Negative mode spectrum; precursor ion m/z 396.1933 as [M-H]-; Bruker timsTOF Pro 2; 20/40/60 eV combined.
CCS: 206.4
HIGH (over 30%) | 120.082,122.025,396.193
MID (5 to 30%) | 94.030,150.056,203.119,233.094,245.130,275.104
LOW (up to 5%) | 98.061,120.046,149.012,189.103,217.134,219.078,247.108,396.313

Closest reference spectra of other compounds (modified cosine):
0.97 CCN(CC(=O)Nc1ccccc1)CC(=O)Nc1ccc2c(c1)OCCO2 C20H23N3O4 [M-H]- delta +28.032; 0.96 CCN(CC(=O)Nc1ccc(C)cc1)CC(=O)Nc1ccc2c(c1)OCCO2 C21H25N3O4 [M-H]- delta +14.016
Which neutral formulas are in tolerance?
C13H29FN7O4P (+0.8 ppm), C22H27N3O4 (+1.1 ppm), C17H30F3N3O2S (-1.3 ppm), C20H24FN7O (-5.2 ppm), C20H26F3N3O2 (+7.2 ppm); 70 CHNOPSFCl formulas within 10 ppm
Top-ranked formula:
C22H27N3O4
Neutral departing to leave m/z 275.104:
C8H11N
Tentative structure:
C(C)c1ccc(NC(=O)CN(CC)CC(=O)Nc2ccc3c(c2)OCCO3)cc1
Exam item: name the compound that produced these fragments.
2-({[(2,3-dihydro-1,4-benzodioxin-6-yl)carbamoyl]methyl}(ethyl)amino)-N-(4-ethylphenyl)acetamide
